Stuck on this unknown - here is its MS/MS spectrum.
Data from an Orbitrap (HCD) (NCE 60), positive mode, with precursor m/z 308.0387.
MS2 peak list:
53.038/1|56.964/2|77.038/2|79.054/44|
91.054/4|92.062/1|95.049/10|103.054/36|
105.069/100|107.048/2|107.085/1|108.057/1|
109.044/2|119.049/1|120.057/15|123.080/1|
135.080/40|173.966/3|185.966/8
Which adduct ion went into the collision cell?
[M+H]+
What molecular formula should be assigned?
C13H14BrN3O
Tentative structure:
COc1cccc(CCNc2ncc(Br)cn2)c1
